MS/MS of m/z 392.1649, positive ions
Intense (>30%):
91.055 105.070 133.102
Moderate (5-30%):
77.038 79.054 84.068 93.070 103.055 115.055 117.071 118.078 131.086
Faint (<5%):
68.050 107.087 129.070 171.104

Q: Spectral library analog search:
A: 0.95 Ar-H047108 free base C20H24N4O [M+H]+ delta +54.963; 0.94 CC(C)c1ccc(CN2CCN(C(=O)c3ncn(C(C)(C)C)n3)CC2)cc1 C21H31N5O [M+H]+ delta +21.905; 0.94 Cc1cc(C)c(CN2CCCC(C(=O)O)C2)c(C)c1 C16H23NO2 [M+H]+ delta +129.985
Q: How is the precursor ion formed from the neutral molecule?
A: [M+H]+
Q: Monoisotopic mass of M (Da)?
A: 391.1566
Q: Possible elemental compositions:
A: C19H25N3O4S (+2.7 ppm), C20H18FN7O (+5.0 ppm), C21H26ClNO4 (+6.6 ppm); 105 CHNOPSFCl formulas within 10 ppm
Q: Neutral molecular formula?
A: C19H25N3O4S
Q: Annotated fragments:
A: 133.102 C10H13+; 131.086 C10H11+; 118.078 C9H10+; 117.071 C9H9+; 115.055 C9H7+; 84.068 C4H8N2+; 77.038 C6H5+
Q: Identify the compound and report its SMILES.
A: Cc1cc(C(=O)N2CCN(S(=O)(=O)c3c(C)c(C)cc(C)c3C)CC2)on1
Q: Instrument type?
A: Bruker timsTOF Pro 2
Q: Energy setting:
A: 60 eV
Q: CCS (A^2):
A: 192.6
